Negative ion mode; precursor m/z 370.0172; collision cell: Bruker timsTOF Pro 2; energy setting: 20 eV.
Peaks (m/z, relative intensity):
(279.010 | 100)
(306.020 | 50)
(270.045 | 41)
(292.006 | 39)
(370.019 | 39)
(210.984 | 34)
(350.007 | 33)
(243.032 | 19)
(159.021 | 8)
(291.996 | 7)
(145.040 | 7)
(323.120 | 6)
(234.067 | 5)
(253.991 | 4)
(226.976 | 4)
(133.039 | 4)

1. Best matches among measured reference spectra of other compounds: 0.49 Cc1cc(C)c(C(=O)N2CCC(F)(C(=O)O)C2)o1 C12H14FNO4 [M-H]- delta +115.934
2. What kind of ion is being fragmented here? [M-H]-
3. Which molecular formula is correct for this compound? C15H12Cl2FN3O3
4. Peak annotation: 350.007 C15H10Cl2N3O3-, 306.020 C14H10Cl2N3O-, 279.010 C13H9Cl2N2O-, 243.032 C13H8ClN2O-, 210.984 C9H5Cl2N2-, 133.039 C7H5N2O-
5. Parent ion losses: FH (hydrogen fluoride) to 350.007
6. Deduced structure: O=C(O)C(F)C1CN(C(=O)c2cnn(-c3ccc(Cl)cc3Cl)c2)C1
